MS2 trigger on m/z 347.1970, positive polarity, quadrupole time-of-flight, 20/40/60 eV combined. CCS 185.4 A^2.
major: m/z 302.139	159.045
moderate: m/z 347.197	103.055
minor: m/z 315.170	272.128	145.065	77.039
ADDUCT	[M+H]+
CANDIDATE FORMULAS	C19H26N2O4 (+1.3 ppm), C14H27ClN6O2 (+3.8 ppm), C11H27FN4O7 (+9.7 ppm); 39 CHNOPSFCl formulas within 10 ppm
FORMULA	C19H26N2O4
DIAGNOSTIC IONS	77.039 = phenyl
GROUPS	amide; methoxy; tertiary amine; benzene ring; morpholine; furan
SMILES	COCC1(CN(C)C)COCCN1C(=O)c1cc2c(C)cccc2o1
